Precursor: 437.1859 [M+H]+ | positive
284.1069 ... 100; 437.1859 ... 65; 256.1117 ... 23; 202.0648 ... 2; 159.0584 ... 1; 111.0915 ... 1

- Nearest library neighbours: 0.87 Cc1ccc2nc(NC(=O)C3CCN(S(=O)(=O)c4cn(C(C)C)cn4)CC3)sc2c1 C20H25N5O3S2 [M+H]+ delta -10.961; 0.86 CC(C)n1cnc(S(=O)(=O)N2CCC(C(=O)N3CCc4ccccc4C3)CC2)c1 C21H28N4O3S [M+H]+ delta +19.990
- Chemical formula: C20H28N4O5S
- Enter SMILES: COc1cc(NC(=O)C2CCN(S(=O)(=O)c3cn(C(C)C)cn3)CC2)cc(OC)c1
- What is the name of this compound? N-(3,5-DIMETHOXYPHENYL)-1-{[1-(PROPAN-2-YL)-1H-IMIDAZOL-4-YL]SULFONYL}PIPERIDINE-4-CARBOXAMIDE
- Instrument: Orbitrap ID-X
- Collision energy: 20% (normalized)
